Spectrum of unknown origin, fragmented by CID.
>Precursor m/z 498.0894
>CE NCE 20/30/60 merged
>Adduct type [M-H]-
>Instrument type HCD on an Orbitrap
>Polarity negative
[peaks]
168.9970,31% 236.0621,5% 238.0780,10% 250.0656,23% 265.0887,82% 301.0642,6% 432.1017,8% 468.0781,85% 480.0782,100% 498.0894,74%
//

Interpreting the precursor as [M-H]- gives M = 498.0894 + 1.0073, i.e. 499.0967 Da.
Elemental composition C24H20Cl2FN5O2 (-2.3 ppm, RDBE 16), picked from 233 formulas within 5 ppm.
Annotated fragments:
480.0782 C24H17Cl2FN5O-, loss of water (H2O)
468.0781 C23H17Cl2FN5O-, loss of formaldehyde (CH2O)
432.1017 C23H16ClFN5O-, loss of CH3ClO
Annotated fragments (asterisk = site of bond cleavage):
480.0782 *CC(NC(=O)c1cc(-c2nc(Nc3ccc(F)cc3Cl)ncc2C)c[nH]1)c1cccc(Cl)c1
468.0781 *C(NC(=O)c1cc(-c2nc(Nc3ccc(F)cc3Cl)ncc2C)c[nH]1)c1cccc(Cl)c1
So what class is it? Carboxylic acids and derivatives / Carboxylic acid derivatives
The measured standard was VX-11e (C24H20Cl2FN5O2), SMILES Cc1cnc(Nc2ccc(F)cc2Cl)nc1-c1c[nH]c(C(=O)NC(CO)c2cccc(Cl)c2)c1.
